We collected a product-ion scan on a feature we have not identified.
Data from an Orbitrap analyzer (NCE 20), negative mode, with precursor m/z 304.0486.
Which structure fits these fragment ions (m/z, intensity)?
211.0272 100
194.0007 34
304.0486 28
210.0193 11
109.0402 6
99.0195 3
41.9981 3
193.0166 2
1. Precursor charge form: [M-H]-
2. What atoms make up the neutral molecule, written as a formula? C14H12ClN3O3
3. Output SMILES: O=C(CNC(=O)c1ccc(Cl)cc1)NN=Cc1ccoc1
